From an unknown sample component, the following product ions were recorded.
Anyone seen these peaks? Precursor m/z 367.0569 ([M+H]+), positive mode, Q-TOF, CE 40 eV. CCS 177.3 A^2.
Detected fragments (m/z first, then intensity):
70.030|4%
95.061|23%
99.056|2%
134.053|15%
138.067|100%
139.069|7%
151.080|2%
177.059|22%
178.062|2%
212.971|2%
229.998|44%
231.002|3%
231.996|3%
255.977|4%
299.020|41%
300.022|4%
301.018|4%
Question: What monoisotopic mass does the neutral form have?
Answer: 366.0492
Question: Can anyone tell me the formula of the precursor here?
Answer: C15H17BrFN4O+
Question: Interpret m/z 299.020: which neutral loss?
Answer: C3H4N2
Question: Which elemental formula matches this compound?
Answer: C15H16BrFN4O
Question: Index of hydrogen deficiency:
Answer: 9
Question: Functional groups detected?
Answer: urea, benzene ring, pyrazole, aryl fluoride, aryl bromide
Question: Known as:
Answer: 5-bromo-8-fluoro-N-[2-(1H-pyrazol-1-yl)ethyl]-1,2,3,4-tetrahydroisoquinoline-2-carboxamide
Question: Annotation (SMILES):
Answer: O=C(NCCn1cccn1)N1CCc2c(Br)ccc(F)c2C1
